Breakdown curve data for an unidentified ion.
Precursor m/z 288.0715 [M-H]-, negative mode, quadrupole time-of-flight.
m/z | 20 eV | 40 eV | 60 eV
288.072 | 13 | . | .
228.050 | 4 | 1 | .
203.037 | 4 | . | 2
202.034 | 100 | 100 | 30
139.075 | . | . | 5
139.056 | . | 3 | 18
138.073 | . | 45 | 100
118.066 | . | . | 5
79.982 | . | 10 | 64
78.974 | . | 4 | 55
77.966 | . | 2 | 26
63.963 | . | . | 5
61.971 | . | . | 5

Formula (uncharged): C12H16FNO4S
Elucidated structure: Cc1cc(S(=O)(=O)NC(C)CC(=O)O)cc(C)c1F
Proposed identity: (3R)-3-(4-fluoro-3,5-dimethylbenzenesulfonamido)butanoic acid
